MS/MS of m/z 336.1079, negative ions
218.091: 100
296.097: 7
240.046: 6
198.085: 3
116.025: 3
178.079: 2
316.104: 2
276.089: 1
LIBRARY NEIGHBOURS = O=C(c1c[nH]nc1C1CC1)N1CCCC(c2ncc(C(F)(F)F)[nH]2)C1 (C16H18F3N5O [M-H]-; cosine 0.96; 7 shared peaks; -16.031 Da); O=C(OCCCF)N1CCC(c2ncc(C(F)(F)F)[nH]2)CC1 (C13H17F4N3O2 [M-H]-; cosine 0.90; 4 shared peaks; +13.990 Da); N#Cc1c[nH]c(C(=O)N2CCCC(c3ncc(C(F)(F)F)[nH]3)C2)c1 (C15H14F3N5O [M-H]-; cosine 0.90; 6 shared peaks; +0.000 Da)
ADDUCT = [M-H]-
FORMULA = C15H14F3N5O
RDBE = 10
NAME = 4-{3-[5-(trifluoromethyl)-1H-imidazol-2-yl]piperidine-1-carbonyl}-1H-pyrrole-2-carbonitrile
SMILES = c1[nH]c(C#N)cc1C(=O)N1CCCC(c2ncc(C(F)(F)F)[nH]2)C1
INSTRUMENT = Bruker timsTOF Pro 2
COLLISION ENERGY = 40 eV
CCS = 176.8
